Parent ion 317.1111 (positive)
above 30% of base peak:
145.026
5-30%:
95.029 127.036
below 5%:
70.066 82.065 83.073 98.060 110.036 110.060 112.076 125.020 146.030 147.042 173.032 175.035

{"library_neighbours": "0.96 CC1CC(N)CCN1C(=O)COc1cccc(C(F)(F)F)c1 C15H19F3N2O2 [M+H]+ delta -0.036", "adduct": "[M+H]+", "candidate_formulas": "C14H15F3N2O3 (+1.1 ppm), C16H16N2O5 (-6.6 ppm), C17H20N2S2 (-9.4 ppm); 60 CHNOPSFCl formulas within 10 ppm", "formula": "C14H15F3N2O3", "precursor_ion": "C14H16F3N2O3+", "smiles": "NC(=O)C1CCN(C(=O)COc2cccc(C(F)(F)F)c2)C1", "instrument": "Bruker timsTOF Pro 2", "collision_energy": "60 eV", "ccs": "170.6"}
